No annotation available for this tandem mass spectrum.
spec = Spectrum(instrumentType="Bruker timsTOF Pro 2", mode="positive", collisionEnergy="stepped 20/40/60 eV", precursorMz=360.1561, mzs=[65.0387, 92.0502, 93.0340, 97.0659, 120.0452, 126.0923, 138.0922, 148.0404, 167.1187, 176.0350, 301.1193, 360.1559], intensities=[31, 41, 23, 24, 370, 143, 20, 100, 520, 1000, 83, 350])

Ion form [M+H]+; neutral M computed as 360.1561 - 1.0073 = 359.1488.
68 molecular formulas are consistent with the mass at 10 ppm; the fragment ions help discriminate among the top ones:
C11H21N9O3S 0.0 ppm, 100%
C18H21N3O5 +2.0 ppm, 100%
C16H23F2N3O2S +2.6 ppm, 100%
C12H22N7O4P +4.8 ppm, 100%
Tied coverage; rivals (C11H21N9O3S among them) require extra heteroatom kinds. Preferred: C18H21N3O5, +2.0 ppm, RDBE 10.
Product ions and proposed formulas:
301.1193 C16H17N2O4+, loss of C2H5NO
176.0350 C9H6NO3+, loss of C9H16N2O2
167.1187 C9H15N2O+, loss of C9H7NO4
148.0404 C8H6NO2+, loss of C10H16N2O3
126.0923 C7H12NO+, loss of C11H10N2O4
120.0452 C7H6NO+, loss of C11H16N2O4
92.0502 C6H6N+, loss of C12H16N2O5
Suggested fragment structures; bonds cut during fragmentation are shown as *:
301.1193 *C12CCOCC1CN(C(=O)c1cccc3c1oc(=O)n3C)C2
176.0350 *C(=O)c1cccc2c1oc(=O)n2C
148.0404 *c1cccc2c1oc(=O)n2C
126.0923 *N1CC2COCCC2(*)C1
Note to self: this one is CNC(=O)C12CCOCC1CN(C(=O)c1cccc3c1oc(=O)n3C)C2, C18H21N3O5.
